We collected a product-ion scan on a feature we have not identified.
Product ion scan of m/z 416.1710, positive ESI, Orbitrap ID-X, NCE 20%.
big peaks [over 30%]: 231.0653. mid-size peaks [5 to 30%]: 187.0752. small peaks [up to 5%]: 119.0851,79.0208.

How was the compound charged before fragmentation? [M+NH4]+
Formula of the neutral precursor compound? C22H22O7
Suggested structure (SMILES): COc1cc(C2c3cc4c(cc3CC3COC(=O)C32)OCO4)cc(OC)c1OC
Record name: Deoxypodophyllotoxin
